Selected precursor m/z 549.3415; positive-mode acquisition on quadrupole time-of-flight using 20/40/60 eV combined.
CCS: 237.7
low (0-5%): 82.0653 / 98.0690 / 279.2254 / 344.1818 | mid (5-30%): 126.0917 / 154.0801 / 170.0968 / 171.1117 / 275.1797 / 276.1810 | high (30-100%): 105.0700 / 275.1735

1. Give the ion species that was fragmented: [2M+H]+
2. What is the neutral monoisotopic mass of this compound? 274.1681
3. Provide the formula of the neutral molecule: C16H22N2O2
4. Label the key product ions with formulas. 275.1735 C16H23N2O2+; 171.1117 C8H15N2O2+; 170.0968 C12H12N+; 126.0917 C7H12NO+; 105.0700 C8H9+; 82.0653 C5H8N+
5. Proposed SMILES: C12(C(=O)NCc3ccc(C)cc3)CNCC1CCOC2
